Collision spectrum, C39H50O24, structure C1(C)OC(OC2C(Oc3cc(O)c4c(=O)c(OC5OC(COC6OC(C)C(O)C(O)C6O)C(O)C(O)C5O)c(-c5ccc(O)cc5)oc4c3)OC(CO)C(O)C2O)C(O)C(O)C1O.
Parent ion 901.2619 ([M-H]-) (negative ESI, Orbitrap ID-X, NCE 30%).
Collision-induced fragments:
178.998 11
257.044 7
283.024 8
284.031 100
285.039 59
446.083 12
739.207 12 C33H39O19-
